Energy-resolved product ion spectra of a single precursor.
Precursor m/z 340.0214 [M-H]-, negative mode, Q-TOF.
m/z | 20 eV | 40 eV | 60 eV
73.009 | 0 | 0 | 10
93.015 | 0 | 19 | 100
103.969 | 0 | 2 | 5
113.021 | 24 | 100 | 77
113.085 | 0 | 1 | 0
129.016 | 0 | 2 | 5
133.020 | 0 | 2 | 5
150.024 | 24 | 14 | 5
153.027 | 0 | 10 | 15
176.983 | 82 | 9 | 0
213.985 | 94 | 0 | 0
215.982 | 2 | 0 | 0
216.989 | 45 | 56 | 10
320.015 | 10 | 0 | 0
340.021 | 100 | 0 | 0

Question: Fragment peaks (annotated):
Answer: 176.983 C6H3F2O2S-; 113.021 C6H3F2-
Question: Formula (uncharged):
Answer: C13H9F2N3O4S
Question: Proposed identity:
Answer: 2,5-difluoro-N-[5-(2-methylfuran-3-yl)-1,3,4-oxadiazol-2-yl]benzene-1-sulfonamide
Question: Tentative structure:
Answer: Cc1occc1-c1nnc(NS(=O)(=O)c2cc(F)ccc2F)o1
